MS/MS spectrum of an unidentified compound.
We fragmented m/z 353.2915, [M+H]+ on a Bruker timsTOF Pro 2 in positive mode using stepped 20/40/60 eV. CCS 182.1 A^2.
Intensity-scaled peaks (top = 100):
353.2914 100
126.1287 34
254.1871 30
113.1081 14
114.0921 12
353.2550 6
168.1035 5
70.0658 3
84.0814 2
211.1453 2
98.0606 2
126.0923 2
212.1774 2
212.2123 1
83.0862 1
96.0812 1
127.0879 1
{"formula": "C19H36N4O2", "smiles": "CC1CCC(C)N1CCN1CCN(C(=O)CNCC2CCCO2)CC1"}
